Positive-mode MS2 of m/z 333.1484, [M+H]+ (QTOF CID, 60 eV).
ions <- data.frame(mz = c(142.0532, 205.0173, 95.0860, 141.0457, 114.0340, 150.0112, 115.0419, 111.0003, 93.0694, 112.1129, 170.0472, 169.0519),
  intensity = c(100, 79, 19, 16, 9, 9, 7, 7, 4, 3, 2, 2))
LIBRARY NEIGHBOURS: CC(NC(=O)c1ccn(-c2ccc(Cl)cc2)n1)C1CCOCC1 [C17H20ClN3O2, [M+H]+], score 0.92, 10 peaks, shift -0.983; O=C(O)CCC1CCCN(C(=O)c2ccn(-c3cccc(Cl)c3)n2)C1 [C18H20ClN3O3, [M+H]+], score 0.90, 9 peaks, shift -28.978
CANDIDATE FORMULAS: C17H21ClN4O (+2.2 ppm), C10H15F3N10 (-6.6 ppm), C13H25N4O2PS (-7.4 ppm); 58 CHNOPSFCl formulas within 10 ppm
FORMULA: C17H21ClN4O
FRAGMENTS: 205.0173 C10H6ClN2O+, 142.0532 C9H6N2+, 95.0860 C7H11+
SMILES: NCC1CCC(NC(=O)c2ccn(-c3ccc(Cl)cc3)n2)CC1
NAME: 1-(4-chlorophenyl)-N-[(1r,4r)-4-(aminomethyl)cyclohexyl]-1H-pyrazole-3-carboxamide
